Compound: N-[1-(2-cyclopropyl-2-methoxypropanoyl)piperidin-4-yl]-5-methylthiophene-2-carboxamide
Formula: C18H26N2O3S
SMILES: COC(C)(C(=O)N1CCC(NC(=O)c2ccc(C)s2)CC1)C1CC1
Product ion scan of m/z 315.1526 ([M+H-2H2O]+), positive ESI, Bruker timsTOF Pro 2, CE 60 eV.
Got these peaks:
- ABUNDANT (over 30%): 125.005 [C6H5OS+]
- LESS ABUNDANT (5 to 30%): 97.011 [C5H5S+] 99.026 [C5H7S+]
- LOW ABUNDANCE (up to 5%): 97.008 82.064 [C5H8N+] 67.056 [C5H7+]
CCS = 172.5
